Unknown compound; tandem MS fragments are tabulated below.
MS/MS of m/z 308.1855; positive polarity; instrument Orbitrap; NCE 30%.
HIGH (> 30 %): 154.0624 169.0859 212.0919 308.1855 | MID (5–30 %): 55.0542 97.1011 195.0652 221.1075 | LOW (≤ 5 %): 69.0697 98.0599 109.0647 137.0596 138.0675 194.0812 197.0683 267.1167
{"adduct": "[M+H]+", "formula": "C17H25NO4", "groups": "amide; methoxy; benzene ring", "smiles": "C1(NC(=O)c2cc(OC)c(OC)c(OC)c2)CCC(C)CC1"}
